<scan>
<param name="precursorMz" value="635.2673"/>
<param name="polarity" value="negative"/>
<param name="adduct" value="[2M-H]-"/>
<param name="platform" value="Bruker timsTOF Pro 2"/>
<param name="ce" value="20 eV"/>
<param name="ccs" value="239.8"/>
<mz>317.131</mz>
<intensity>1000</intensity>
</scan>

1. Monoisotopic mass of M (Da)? 318.1380
2. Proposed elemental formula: C17H19FN2O3
